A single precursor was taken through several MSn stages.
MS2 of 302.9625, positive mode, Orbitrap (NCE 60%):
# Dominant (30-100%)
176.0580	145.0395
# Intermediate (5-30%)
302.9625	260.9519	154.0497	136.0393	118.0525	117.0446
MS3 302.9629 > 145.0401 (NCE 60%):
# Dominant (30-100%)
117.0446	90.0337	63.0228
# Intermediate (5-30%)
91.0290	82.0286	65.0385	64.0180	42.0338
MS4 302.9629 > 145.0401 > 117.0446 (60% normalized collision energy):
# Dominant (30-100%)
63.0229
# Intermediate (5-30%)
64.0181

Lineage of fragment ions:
C9H8IN2O2+ -(CH3IO)-> C8H5N2O+ -(CO)-> C7H5N2+
{"adduct": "[M+H]+", "formula": "C9H7IN2O2", "smiles": "COC(=O)c1ccc2ncc(I)n2c1"}
